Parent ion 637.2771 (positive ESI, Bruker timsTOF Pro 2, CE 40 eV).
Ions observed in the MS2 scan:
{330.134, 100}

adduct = [2M+Na]+
formula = C17H17N5O
fragments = 330.134 C17H17N5NaO+
